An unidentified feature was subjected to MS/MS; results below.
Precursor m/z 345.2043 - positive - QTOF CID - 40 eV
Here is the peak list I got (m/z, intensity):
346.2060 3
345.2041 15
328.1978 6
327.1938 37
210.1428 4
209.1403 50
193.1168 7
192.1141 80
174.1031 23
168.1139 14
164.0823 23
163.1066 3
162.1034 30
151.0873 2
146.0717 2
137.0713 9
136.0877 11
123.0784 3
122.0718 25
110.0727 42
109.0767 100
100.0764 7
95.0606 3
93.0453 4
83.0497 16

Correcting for [M+H]+, the parent compound comes out at 345.2043 - 1.0073 = 344.1970 Da.
The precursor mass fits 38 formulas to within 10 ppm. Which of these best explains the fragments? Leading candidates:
C14H25FN6O3 -0.6 ppm, 93%
C17H24N6O2 +2.8 ppm, 98%
C16H28N2O6 +6.6 ppm, 94%
Consensus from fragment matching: C17H24N6O2 (+2.8 ppm error, RDBE 9).
Assign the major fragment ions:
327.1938 C17H23N6O+, loss of water (H2O)
209.1403 C10H17N4O+, loss of C7H8N2O
192.1141 C10H14N3O+, loss of C7H11N3O
110.0727 C5H8N3+, loss of C12H17N3O2
109.0767 C6H9N2+, loss of C11H16N4O2
Annotation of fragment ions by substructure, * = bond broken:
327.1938 *CCC(NC(=O)Cc1cn(C)nc1C)C(C*)Nc1ccnc(C)n1
209.1403 *NC1CCOCC1Nc1ccnc(C)n1
192.1141 *C1CCOCC1Nc1ccnc(C)n1
110.0727 *Nc1ccnc(C)n1
Compound: 2-(1,3-dimethyl-1H-pyrazol-4-yl)-N-[(3S,4S)-3-[(2-methylpyrimidin-4-yl)amino]oxan-4-yl]acetamide. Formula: C17H24N6O2. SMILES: Cc1nccc(NC2COCCC2NC(=O)Cc2cn(C)nc2C)n1.
